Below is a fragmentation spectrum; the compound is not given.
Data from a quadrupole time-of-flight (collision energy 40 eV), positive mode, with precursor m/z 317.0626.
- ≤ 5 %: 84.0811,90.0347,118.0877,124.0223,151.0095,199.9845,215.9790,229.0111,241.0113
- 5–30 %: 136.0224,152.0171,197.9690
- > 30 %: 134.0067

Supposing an [M+H]+ ion, M works out to 317.0626 - 1.0073 = 316.0553 Da.
The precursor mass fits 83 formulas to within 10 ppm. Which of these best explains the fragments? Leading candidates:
C12H16N2O4S2 +0.6 ppm, 100%
C11H14FN4O2PS -1.9 ppm, 100%
C9H17FN2O5S2 -3.1 ppm, 100%
C12H11ClF2N4O2 +4.6 ppm, 100%
Candidate C12H16N2O4S2 preferred (+0.6 ppm, RDBE 6); candidates such as C9H17FN2O5S2 achieve the same coverage only with more heteroatom kinds.
Breaking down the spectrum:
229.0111 C8H9N2O2S2+, loss of C4H8O2
197.9690 C7H4NO2S2+, loss of C5H13NO2
136.0224 C7H6NS+, loss of C5H11NO4S
134.0067 C7H4NS+, loss of C5H13NO4S
Fragment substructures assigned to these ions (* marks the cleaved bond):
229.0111 *N(C)S(=O)(=O)c1cnc2ccsc2c1
197.9690 *S(=O)(=O)c1cnc2ccsc2c1
136.0224 *c1cnc2ccsc2c1
134.0067 *c1cnc2ccsc2c1
The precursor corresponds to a C12H16N2O4S2 species with structure CN(CC(CO)CO)S(=O)(=O)c1cnc2ccsc2c1.
